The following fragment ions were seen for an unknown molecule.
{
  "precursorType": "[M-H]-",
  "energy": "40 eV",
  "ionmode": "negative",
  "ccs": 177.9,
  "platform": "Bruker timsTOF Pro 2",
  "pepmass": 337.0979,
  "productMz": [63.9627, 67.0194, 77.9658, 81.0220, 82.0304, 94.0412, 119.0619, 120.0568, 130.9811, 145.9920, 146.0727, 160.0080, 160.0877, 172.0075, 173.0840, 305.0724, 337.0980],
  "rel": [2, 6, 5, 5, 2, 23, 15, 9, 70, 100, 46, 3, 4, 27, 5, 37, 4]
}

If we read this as [M-H]-, the neutral should be 337.0979 + 1.0073 = 338.1052 Da.
Mass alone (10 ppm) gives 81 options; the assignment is C14H18N4O4S, error +0.9 ppm, RDBE 8.
Given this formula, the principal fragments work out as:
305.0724 C13H13N4O3S-, loss of methanol (CH4O)
172.0075 C6H6NO3S-, loss of C8H11N3O
146.0727 C8H8N3-, loss of C6H9NO4S
145.9920 C4H4NO3S-, loss of C10H13N3O
130.9811 C4H3O3S-, loss of C10H14N4O
What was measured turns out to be COC1CC(CNS(=O)(=O)c2ccco2)N(c2ccncn2)C1, i.e. C14H18N4O4S.
